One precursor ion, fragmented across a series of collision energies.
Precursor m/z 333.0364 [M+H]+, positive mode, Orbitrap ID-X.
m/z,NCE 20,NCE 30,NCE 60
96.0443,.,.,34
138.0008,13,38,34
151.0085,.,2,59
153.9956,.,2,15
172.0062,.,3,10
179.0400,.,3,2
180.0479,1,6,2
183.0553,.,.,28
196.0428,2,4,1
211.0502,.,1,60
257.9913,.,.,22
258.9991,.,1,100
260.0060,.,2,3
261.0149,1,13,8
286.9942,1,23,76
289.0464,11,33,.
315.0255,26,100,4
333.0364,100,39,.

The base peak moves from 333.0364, C15H13N2O3S2+, at the lowest energy to 258.9991, C12H7N2OS2+, at the highest.
FRAGMENTS	315.0255 C15H11N2O2S2+; 289.0464 C14H13N2OS2+; 286.9942 C13H7N2O2S2+; 261.0149 C12H9N2OS2+; 258.9991 C12H7N2OS2+; 257.9913 C12H6N2OS2+; 153.9956 C6H4NO2S+; 151.0085 C7H5NOS+
FORMULA	C15H12N2O3S2
SMILES	O=C(O)c1cccnc1Sc1nc2ccc(OCC)cc2s1
